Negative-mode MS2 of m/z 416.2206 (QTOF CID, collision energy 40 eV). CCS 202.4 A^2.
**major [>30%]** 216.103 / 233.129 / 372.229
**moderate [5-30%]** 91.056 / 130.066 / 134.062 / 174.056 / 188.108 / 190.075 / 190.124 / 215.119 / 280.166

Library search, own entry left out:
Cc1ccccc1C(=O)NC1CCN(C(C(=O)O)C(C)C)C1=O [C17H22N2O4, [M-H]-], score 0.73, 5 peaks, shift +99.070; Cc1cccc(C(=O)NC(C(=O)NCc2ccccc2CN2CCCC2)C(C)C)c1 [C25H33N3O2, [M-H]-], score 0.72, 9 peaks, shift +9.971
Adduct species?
[M-H]-
Which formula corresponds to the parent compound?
C22H31N3O5
Assign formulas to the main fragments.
372.229 C21H30N3O3-; 233.129 C13H17N2O2-; 216.103 C13H14NO2-
Annotated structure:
Cc1ccc(C(=O)NC(C(=O)NC2CCN(C(C(=O)O)C(C)C)C2=O)C(C)C)cc1
